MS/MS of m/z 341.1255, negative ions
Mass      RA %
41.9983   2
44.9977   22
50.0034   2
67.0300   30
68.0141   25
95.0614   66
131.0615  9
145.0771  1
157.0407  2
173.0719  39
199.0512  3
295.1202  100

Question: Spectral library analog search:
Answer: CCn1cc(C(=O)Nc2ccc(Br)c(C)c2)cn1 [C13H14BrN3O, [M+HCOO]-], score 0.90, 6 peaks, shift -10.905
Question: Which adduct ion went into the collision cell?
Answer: [M+HCOO]-
Question: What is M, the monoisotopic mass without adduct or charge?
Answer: 296.1273
Question: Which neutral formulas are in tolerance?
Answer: C16H16N4O2 (-0.1 ppm), C8H18ClFN8O (-1.1 ppm), C15H20O6 (+4.4 ppm); 15 CHNOPSFCl formulas within 5 ppm
Question: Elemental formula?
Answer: C16H16N4O2
Question: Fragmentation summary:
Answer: 295.1202 C16H15N4O2-; 173.0719 C10H9N2O-; 95.0614 C5H7N2-
Question: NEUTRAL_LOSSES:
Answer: CH2O2 (formic acid from the adduct) to 295.1202
Question: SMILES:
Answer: CCn1cc(C(=O)Nc2cc(-c3ncco3)ccc2C)cn1
Question: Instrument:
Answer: Orbitrap ID-X, MSn scans merged into one pseudo-MS2
Question: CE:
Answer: stepped or merged NCE 15/20/40/60
